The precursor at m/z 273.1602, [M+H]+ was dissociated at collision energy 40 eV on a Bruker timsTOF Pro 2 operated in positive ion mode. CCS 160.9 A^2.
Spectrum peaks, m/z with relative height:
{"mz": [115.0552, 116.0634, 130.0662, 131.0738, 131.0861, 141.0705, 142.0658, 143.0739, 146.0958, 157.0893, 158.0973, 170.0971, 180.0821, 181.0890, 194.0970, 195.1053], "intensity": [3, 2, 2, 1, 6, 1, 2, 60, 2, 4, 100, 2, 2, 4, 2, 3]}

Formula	C16H20N2O2
Smiles	C(=O)(NCCc1c[nH]c2c(C)cccc12)C1(O)CCC1
Name	1-hydroxy-N-[2-(7-methyl-1H-indol-3-yl)ethyl]cyclobutane-1-carboxamide
